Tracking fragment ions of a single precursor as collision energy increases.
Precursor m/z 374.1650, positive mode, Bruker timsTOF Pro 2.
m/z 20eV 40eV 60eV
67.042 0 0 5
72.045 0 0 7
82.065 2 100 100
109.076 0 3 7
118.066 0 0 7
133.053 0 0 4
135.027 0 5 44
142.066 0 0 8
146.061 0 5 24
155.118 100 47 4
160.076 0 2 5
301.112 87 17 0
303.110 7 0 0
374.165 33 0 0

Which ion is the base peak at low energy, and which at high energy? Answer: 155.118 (C8H15N2O+) and 82.065 (C5H8N+), respectively.
{"adduct": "[M+H]+", "fragments": "301.112 C15H17N4OS+, 155.118 C8H15N2O+, 82.065 C5H8N+", "formula": "C18H23N5O2S", "smiles": "Cc1ccc(NC(=O)c2nnc(CN3CCCC3C(=O)N(C)C)s2)cc1"}
